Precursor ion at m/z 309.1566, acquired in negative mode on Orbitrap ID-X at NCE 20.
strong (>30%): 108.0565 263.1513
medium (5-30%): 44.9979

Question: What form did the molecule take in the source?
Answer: [M+HCOO]-
Question: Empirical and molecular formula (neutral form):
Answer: C13H20N4O2
Question: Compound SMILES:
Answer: Cc1nccc(NC(=O)NC(C)C2CCOCC2)n1
